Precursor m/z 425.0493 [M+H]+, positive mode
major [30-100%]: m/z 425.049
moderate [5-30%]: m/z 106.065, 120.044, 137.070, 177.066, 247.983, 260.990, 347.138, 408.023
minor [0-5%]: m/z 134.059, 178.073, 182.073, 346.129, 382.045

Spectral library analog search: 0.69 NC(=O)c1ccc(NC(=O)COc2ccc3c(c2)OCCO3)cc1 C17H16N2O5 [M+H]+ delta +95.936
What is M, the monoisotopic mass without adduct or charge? 424.0423
Q: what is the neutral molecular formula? C21H17BrN2O3
Which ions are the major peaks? 260.990 C13H10BrO+; 247.983 C12H9BrO+; 137.070 C7H9N2O+; 120.044 C7H6NO+; 106.065 C7H8N+
DBE: 14
Give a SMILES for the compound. NC(=O)c1ccc(NC(=O)COc2ccc(-c3ccccc3)cc2Br)cc1
MS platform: Orbitrap ID-X
Which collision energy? NCE 20%
